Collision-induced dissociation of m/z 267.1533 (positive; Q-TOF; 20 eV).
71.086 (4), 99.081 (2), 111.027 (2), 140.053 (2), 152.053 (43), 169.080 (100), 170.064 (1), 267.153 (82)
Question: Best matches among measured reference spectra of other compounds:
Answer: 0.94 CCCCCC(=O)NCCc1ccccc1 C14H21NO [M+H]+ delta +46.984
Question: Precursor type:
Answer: [M+H]+
Question: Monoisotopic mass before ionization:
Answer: 266.1453
Question: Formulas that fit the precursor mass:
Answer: C14H22N2OS (+2.8 ppm), C19H19F (-4.0 ppm), C13H24ClFO2 (+4.3 ppm), C12H24FO3P (+4.9 ppm), C15H23O2P (+9.2 ppm); 15 CHNOPSFCl formulas within 10 ppm
Question: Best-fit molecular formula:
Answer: C14H22N2OS
Question: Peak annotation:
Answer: 169.080 C8H13N2S+, 152.053 C8H10NS+, 71.086 C5H11+
Question: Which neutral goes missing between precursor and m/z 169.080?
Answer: C6H10O
Question: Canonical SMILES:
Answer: CCC(CC)C(=O)N1CCCC1c1csc(C)n1
Question: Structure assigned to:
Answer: 2-ethyl-1-[2-(2-methyl-1,3-thiazol-4-yl)pyrrolidin-1-yl]butan-1-one
